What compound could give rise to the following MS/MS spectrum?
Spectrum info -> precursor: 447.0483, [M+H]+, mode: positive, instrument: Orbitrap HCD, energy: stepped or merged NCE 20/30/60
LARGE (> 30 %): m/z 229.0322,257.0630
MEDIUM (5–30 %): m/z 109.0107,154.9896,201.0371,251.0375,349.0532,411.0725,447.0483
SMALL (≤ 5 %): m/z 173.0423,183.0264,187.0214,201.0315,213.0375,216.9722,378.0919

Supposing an [M+H]+ ion, M works out to 447.0483 - 1.0073 = 446.0410 Da.
With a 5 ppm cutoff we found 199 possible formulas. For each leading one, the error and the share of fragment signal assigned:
C14H15ClN6O7S -0.3 ppm, 100%
C21H19O5PS2 -0.3 ppm, 96%
C10H11ClF4N10O2S -0.4 ppm, 99%
C22H19ClO4S2 -0.7 ppm, 100%
Result: C22H19ClO4S2 (-0.7 ppm, RDBE 13). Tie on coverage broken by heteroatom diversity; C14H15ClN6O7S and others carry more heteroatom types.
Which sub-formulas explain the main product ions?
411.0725 C22H19O4S2+, loss of hydrogen chloride (ClH)
257.0630 C15H13O2S+, loss of C7H7ClO2S
229.0322 C13H9O2S+, loss of C9H11ClO2S
201.0371 C12H9OS+, loss of C10H11ClO3S
109.0107 C6H5S+, loss of C16H15ClO4S
Substructure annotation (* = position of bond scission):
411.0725 *c1cc(S(C)(=O)=O)ccc1C(=O)C1=C(Sc2ccccc2)C2CCC(C2)C1=O
257.0630 *C(=O)C1=C(Sc2ccccc2)C2CCC(C2)C1=O
109.0107 *Sc1ccccc1
Everything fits Benzobicyclon, C22H19ClO4S2, SMILES CS(=O)(=O)c1ccc(C(=O)C2=C(Sc3ccccc3)C3CCC(C3)C2=O)c(Cl)c1.
Alternative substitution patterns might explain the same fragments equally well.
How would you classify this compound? Benzene and substituted derivatives / Benzenesulfonyl compounds
